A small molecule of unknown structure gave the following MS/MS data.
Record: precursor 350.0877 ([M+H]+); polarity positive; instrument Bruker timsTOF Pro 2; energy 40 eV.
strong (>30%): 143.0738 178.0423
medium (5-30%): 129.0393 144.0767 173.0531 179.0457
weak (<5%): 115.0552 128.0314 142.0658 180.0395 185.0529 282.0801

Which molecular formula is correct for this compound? C17H14ClF2N3O. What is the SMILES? Clc1ccc2[nH]cc(CCNC(=O)C(F)(F)c3cccnc3)c2c1. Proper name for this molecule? N-[2-(5-chloro-1H-indol-3-yl)ethyl]-2,2-difluoro-2-(pyridin-3-yl)acetamide.
